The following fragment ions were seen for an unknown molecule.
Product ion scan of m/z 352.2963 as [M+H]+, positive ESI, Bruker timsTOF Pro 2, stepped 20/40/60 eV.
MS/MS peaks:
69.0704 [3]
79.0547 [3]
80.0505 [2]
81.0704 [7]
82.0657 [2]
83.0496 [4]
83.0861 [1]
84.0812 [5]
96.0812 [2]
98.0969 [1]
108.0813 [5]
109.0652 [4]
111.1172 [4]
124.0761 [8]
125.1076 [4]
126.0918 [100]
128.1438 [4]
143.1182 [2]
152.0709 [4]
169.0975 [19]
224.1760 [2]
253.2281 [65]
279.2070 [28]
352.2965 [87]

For [M+H]+ the neutral molecule weighs 352.2963 - 1.0073 = 351.2890.
We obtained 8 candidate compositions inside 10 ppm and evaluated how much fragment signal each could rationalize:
C13H37N9S -0.7 ppm, 7%
C20H37N3O2 +1.3 ppm, 99%
C15H38ClN7 +3.7 ppm, 11%
C13H34FN9O +5.7 ppm, 8%
C16H33N9 +8.9 ppm, 15%
The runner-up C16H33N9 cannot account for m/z 169.0975, which C20H37N3O2 explains as C8H13N2O2+.
Top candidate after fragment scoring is C20H37N3O2 at +1.3 ppm with RDBE 4.
With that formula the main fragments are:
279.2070 C16H27N2O2+, loss of C4H11N
253.2281 C15H29N2O+, loss of C5H9NO
169.0975 C8H13N2O2+, loss of C12H25N
126.0918 C7H12NO+, loss of C13H26N2O
124.0761 C7H10NO+, loss of C13H28N2O
108.0813 C7H10N+, loss of C13H28N2O2
81.0704 C6H9+, loss of C14H29N3O2
This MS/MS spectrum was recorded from C1CCCCCCC1NC(=O)CC1CCCN(C(=O)NCC(C)C)C1, which has the formula C20H37N3O2.
